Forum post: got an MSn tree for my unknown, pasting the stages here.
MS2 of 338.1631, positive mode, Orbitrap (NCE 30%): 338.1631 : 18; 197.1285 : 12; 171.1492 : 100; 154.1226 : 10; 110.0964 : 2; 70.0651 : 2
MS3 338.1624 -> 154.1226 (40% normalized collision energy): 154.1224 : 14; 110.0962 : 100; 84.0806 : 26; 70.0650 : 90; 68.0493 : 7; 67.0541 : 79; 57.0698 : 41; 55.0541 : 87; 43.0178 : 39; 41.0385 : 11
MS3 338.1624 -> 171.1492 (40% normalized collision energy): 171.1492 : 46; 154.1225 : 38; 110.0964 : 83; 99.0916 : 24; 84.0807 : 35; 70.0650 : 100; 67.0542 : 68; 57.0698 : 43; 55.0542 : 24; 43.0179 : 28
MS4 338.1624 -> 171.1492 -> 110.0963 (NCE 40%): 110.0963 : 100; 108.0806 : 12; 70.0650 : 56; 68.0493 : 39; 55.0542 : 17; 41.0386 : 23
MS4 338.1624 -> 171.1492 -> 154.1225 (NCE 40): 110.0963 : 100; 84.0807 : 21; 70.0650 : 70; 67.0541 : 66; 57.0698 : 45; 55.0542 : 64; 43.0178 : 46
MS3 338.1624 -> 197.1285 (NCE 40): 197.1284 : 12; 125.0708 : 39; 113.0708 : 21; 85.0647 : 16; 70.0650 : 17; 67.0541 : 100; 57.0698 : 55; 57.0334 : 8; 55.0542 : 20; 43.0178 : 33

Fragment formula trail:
C17H25ClN3O2+ -(C8H9ClN2O)-> C9H16NO+
C17H25ClN3O2+ -(C8H6ClNO)-> C9H19N2O+ -(C2H7NO)-> C7H12N+
C17H25ClN3O2+ -(C8H6ClNO)-> C9H19N2O+ -(H3N)-> C9H16NO+
C17H25ClN3O2+ -(C7H8ClN)-> C10H17N2O2+
Question: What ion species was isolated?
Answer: [M+H]+
Question: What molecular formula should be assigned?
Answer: C17H24ClN3O2
Question: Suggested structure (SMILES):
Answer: O=C(NCc1ccc(Cl)cc1)NC1CCN(C2CCOCC2)C1
